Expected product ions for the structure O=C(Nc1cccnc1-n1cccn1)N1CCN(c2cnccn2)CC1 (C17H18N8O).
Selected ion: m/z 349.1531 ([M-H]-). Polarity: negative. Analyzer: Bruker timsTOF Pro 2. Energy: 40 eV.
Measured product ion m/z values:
• 94.041 → 92
• 105.032 → 2
• 108.057 → 28
• 132.057 → 13
• 134.073 → 4
• 157.037 → 3
• 158.036 → 36
• 159.068 → 7
• 163.099 → 100
• 185.048 → 11
• 185.074 → 2
Collision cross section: 186.1
